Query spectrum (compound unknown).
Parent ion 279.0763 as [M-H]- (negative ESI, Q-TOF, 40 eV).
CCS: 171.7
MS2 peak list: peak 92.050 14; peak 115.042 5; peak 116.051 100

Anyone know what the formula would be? C16H12N2O3
Any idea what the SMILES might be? O=C(O)c1cccc(NC(=O)c2ccc3[nH]ccc3c2)c1
Proper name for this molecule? 3-(1H-indole-5-amido)benzoic acid
